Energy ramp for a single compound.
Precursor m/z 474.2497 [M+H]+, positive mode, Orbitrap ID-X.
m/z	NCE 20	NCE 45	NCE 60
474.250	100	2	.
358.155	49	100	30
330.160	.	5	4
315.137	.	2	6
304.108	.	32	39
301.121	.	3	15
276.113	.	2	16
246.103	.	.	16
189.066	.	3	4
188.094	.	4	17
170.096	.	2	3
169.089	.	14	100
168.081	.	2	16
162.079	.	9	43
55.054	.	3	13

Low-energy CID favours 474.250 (C27H32N5O3+), whereas high-energy CID favours 169.089 (C12H11N+).
Fragments	358.155 C22H20N3O2+, 304.108 C18H14N3O2+, 276.113 C17H14N3O+, 246.103 C16H12N3+, 169.089 C12H11N+, 168.081 C12H10N+, 162.079 C9H10N2O+, 55.054 C4H7+
Formula	C27H31N5O3
Smiles	c1ccc2cc(-c3nc4cc(C(=O)N5CCC(O)C(N)C5)cc(OC)c4n3C)n(CC3CC3)c2c1
